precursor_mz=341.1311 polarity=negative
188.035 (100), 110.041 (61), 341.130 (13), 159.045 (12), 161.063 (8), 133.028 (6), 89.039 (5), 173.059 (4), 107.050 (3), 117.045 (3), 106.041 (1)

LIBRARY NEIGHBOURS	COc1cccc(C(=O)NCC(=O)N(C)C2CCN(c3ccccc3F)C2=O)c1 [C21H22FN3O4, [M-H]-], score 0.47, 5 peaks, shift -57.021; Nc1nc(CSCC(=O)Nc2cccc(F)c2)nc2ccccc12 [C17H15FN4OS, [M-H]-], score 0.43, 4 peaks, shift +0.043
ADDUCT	[M-H]-
FORMULA	C19H19FN2O3
PRECURSOR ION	C19H18FN2O3-
FRAGMENTS	188.035 C10H6NO3-; 159.045 C10H7O2-; 133.028 C8H5O2-; 110.041 C6H5FN-; 107.050 C7H7O-; 89.039 C7H5-
RDBE	11
SMILES	CN(C(=O)Cc1cccc(O)c1)C1CCN(c2ccccc2F)C1=O
INSTRUMENT	Bruker timsTOF Pro 2
COLLISION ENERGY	40 eV
CCS	185.4
